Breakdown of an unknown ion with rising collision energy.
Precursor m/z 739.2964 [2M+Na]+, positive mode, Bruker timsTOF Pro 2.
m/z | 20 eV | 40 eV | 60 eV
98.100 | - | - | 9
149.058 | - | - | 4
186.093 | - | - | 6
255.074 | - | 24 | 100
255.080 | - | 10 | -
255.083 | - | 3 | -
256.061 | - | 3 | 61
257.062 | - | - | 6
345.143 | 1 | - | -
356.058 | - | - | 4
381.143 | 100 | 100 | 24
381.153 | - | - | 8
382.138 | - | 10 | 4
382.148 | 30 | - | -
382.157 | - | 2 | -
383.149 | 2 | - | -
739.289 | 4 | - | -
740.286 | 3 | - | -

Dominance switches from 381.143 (C19H22N2NaO5+) to 255.074 (C12H12N2NaO3+) across the collision energy range.
1. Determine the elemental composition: C19H22N2O5
2. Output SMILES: O=C(NC1(C(=O)O)CCCCC1)c1ccc(CN2C(=O)CCC2=O)cc1
